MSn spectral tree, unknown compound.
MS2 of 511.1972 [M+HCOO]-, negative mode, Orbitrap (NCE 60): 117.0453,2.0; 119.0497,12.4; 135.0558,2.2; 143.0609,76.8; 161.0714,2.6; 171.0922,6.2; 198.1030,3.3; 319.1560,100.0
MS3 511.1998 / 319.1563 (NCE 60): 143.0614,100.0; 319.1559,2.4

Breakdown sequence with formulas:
C29H27N4O5-, minus C10H8O4 gives C19H19N4O-
Question: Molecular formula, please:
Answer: C28H26N4O3
Question: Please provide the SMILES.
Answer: O=C(Nc1cccc(C(=O)N2CCC(c3c[nH]c4ncccc34)CC2)c1)C1Cc2ccccc2O1
